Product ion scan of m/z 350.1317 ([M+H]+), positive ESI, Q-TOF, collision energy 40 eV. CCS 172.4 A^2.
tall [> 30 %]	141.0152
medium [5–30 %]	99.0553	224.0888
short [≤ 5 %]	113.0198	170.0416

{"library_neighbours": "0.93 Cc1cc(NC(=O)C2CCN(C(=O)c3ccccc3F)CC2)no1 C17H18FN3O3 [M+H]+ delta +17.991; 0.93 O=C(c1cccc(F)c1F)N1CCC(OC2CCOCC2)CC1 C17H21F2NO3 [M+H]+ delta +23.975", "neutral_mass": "349.1238", "candidate_formulas": "C17H17F2N3O3 (+1.8 ppm), C10H14F3N9O2 (+6.2 ppm), C23H15N3O (+8.3 ppm); 77 CHNOPSFCl formulas within 10 ppm", "formula": "C17H17F2N3O3", "fragments": "224.0888 C12H12F2NO+, 141.0152 C7H3F2O+, 99.0553 C4H7N2O+", "smiles": "Cc1cc(NC(=O)C2CCN(C(=O)c3c(F)cccc3F)CC2)no1"}
